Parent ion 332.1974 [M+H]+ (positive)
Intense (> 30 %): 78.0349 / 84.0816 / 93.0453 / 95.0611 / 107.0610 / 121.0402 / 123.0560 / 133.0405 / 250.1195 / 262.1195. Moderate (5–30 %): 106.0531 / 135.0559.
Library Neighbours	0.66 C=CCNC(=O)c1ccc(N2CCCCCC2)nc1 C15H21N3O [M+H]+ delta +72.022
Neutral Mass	331.1896
Formula	C18H25N3O3
Fragments	262.1195 C13H16N3O3+, 250.1195 C12H16N3O3+, 133.0405 C7H5N2O+, 121.0402 C6H5N2O+, 93.0453 C5H5N2+
Diagnostic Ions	84.0816 = tetrahydropyridinium (piperidine type)
Name	3-methyl-1-[2-(2-methylpiperidin-1-yl)pyridine-4-carbonyl]pyrrolidine-3-carboxylic acid
Smiles	CC1CCCCN1c1cc(C(=O)N2CCC(C)(C(=O)O)C2)ccn1
Instrument	Bruker timsTOF Pro 2
Collision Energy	60 eV
Ccs	183.8
